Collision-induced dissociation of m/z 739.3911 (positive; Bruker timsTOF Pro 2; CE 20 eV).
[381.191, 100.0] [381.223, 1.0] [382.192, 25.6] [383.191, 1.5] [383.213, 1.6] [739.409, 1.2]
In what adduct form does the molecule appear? [2M+Na]+. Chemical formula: C19H26N4O3.
